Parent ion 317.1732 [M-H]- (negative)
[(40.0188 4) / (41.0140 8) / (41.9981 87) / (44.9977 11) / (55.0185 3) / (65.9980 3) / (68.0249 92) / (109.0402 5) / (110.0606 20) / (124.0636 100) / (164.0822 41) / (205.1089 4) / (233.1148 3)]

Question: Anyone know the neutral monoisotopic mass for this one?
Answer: 318.1804
Question: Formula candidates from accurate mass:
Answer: C15H22N6O2 (+0.2 ppm), C20H27FS (-4.0 ppm), C14H26N2O6 (+4.4 ppm); 12 CHNOPSFCl formulas within 5 ppm
Question: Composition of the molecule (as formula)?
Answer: C15H22N6O2
Question: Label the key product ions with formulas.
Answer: 164.0822 C8H10N3O-; 68.0249 C2H2N3-; 41.9981 CNO-
Question: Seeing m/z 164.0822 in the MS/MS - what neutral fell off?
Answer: C7H11N3O
Question: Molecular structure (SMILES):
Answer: CC(C)c1cc(NC(=O)N2CCC(Cn3ccnn3)CC2)no1
Question: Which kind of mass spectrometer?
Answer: Orbitrap ID-X
Question: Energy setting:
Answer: 60% (normalized)
